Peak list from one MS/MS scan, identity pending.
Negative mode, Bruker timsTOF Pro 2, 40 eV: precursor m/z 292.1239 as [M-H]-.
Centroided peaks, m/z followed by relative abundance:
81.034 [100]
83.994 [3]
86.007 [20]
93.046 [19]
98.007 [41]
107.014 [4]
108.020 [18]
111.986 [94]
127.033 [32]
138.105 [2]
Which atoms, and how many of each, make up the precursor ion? C13H18N5OS-
Peak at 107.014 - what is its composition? C4HN3O-
Single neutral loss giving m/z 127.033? C8H11N3O
Top-ranked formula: C13H19N5OS
What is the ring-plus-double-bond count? 7
Substructures: urea; pyrazole; thiazole
Structure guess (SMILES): Cc1ncc(CNC(=O)Nc2cnn(C(C)(C)C)c2)s1
